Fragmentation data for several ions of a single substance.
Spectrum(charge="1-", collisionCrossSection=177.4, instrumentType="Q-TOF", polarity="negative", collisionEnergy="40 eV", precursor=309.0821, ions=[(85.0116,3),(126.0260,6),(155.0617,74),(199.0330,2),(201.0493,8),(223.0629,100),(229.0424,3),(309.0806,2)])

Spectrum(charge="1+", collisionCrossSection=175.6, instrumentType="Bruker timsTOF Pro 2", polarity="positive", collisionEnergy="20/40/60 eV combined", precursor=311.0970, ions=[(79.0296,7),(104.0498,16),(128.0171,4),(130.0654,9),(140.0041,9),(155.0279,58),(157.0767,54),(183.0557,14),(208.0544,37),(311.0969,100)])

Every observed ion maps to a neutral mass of 310.0894 from 309.0821 as [M-H]-; 310.0897 from 311.0970 as [M+H]+.
MolecularFormula: C16H14N4OS. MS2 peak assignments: from the [M-H]- precursor, 155.0617 C10H7N2-, 126.0260 C5H6N2S-. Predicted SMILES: c1(NC(=O)c2cnc(-c3ccccc3)nc2)nc(CC)cs1.
